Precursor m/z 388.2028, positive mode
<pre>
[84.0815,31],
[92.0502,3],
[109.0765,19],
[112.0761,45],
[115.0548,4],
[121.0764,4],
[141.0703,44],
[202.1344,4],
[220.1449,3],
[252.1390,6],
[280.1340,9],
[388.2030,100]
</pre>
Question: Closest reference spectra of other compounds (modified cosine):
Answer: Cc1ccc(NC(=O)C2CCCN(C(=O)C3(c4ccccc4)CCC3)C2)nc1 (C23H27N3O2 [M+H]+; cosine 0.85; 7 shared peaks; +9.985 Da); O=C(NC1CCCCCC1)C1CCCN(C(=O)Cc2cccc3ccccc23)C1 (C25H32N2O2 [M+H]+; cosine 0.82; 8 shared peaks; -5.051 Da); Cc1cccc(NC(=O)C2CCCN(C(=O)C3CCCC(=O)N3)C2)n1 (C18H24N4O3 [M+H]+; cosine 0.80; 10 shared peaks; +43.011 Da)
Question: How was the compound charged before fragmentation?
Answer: [M+H]+
Question: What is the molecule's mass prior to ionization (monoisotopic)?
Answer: 387.1947
Question: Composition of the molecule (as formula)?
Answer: C24H25N3O2
Question: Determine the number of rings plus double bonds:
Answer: 14
Question: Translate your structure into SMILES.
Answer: Cc1cccc(NC(=O)C2CCCN(C(=O)Cc3cccc4ccccc34)C2)n1
Question: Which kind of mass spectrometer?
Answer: Bruker timsTOF Pro 2
Question: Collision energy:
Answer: 20/40/60 eV combined
Question: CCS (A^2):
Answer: 182.4
